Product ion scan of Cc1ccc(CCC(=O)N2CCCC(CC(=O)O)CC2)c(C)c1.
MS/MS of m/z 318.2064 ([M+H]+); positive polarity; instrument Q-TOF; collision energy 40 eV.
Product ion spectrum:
S, >30%: m/z 96.081 [C6H10N+] 119.086 [C9H11+] 140.107 [C8H14NO+]
M, 5-30%: m/z 91.055 [C7H7+] 133.102 [C10H13+] 158.118 [C8H16NO2+]
W, <5%: m/z 95.086 [C7H11+] 123.081 [C8H11O+]
